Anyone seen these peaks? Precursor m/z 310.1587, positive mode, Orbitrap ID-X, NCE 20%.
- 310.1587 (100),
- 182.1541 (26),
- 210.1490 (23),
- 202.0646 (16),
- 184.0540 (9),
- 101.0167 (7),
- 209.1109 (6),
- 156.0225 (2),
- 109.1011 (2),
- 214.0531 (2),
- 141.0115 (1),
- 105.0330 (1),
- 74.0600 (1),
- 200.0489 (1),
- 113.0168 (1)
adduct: [M+H]+
candidate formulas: C15H23N3O2S (+1.1 ppm), C12H24FN3O3S (-2.6 ppm), C14H28ClNO2S (-4.9 ppm); 15 CHNOPSFCl formulas within 5 ppm
formula: C15H23N3O2S
smiles: O=C(CN1CCOC2(CCCCCC2)C1)Nc1nccs1
